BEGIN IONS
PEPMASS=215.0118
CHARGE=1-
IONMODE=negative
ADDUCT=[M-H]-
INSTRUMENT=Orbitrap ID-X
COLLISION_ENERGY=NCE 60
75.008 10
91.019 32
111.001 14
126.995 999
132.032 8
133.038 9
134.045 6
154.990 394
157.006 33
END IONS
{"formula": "C9H9ClO4", "fragments": "157.006 C7H6ClO2-; 154.990 C7H4ClO2-; 126.995 C6H4ClO-; 91.019 C6H3O-", "neutral_losses": "C2H4O2 (acetic acid) to 154.990", "class": "Phenoxyacetic acid derivatives", "groups": "carboxylic acid; alcohol; benzene ring; aryl chloride", "name": "Cloxyfonac", "smiles": "O=C(O)COc1ccc(Cl)cc1CO"}
